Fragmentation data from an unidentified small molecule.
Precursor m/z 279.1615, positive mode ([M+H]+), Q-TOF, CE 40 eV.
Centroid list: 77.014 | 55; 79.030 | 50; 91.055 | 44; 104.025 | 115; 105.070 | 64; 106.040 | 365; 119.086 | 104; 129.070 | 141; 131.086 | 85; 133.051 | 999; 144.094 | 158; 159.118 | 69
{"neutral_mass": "278.1531", "precursor_ion": "C17H19N4+", "fragments": "144.094 C11H12+, 133.051 C6H5N4+, 106.040 C5H4N3+", "formula": "C17H18N4", "rdbe": "11", "groups": "aniline nitrogen, nitrile, benzene ring, pyrrolidine", "smiles": "Cc1cc(C)cc(C2CCN(c3cnc(C#N)cn3)C2)c1"}
